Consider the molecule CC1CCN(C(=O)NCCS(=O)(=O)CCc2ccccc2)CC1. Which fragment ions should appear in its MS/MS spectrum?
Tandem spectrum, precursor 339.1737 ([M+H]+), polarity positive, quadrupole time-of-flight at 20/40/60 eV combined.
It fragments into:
<mz>83.0860</mz><i>0.112</i>[C6H11+] <mz>84.0823</mz><i>0.041</i>[C5H10N+] <mz>97.0651</mz><i>0.022</i>[C6H9O+] <mz>100.1126</mz><i>0.086</i>[C6H14N+] <mz>126.0921</mz><i>1.000</i>[C7H12NO+] <mz>339.1741</mz><i>0.520</i>[C17H27N2O3S+].
